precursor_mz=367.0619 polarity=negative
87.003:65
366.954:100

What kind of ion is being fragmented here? [M+Cl]-
Possible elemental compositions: C17H17ClN2O3 (-0.8 ppm), C14H20O7S (-1.4 ppm), C11H12N10OS (+2.6 ppm); 37 CHNOPSFCl formulas within 5 ppm
So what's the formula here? C17H17ClN2O3
Precursor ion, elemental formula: C17H17Cl2N2O3-
Sum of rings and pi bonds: 10
Instrument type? Orbitrap ID-X
Energy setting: NCE 20
